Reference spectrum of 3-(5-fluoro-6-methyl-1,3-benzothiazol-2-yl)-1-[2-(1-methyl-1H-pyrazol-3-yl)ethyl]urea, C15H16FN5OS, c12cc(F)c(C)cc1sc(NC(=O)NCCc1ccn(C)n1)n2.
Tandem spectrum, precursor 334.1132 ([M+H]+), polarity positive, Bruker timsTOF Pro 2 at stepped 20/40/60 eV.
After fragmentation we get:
82.065:2 109.076:69[C6H9N2+] 126.103:69[C6H12N3+] 137.051:2 138.036:4 141.017:4 152.082:10[C7H10N3O+] 154.012:6[C7H5FNS+] 181.023:6[C8H6FN2S+] 182.008:29 183.033:20 184.042:2 209.018:100[C9H6FN2OS+] 211.016:6
CCS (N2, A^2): 178.8
